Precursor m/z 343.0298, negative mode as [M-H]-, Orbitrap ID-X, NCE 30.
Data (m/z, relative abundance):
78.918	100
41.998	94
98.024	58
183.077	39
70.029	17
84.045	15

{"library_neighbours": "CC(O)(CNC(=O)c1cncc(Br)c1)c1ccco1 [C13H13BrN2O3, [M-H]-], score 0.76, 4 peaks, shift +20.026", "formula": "C13H17BrN2O4", "smiles": "Cc1cc(C(=O)NCC(O)CN2CCCC2=O)oc1Br"}
